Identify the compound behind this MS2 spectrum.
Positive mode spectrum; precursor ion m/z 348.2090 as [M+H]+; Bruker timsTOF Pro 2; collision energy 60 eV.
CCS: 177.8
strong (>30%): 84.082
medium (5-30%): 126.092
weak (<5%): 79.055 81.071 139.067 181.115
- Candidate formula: C19H26FN3O2
- Assigned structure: CC(=O)N1CCCCC1CC(=O)Nc1c(F)cccc1N1CCCC1
